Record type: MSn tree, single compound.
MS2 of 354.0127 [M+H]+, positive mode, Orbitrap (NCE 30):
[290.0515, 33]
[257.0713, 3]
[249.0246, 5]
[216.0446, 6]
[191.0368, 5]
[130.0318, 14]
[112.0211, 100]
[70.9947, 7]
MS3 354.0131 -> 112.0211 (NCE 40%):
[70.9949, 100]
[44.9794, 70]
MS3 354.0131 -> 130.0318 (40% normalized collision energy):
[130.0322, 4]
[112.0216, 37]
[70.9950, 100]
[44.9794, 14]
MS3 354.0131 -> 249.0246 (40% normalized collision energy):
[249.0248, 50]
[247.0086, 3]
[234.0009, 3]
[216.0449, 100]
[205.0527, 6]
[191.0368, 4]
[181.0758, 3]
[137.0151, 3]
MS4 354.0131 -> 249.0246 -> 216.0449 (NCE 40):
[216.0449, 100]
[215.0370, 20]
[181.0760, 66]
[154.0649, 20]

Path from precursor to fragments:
C14H13ClN3O2S2+ -(C9H7ClN2O2S)-> C5H6NS+
1. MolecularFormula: C14H12ClN3O2S2
2. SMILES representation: Cc1nc(CS(=O)(=O)c2nccn2-c2cccc(Cl)c2)cs1
